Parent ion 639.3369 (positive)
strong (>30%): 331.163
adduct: [2M+Na]+
formula: C16H24N2O4
precursor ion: C32H48N4NaO8+
instrument: Bruker timsTOF Pro 2
collision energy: 20 eV
ccs: 257.9
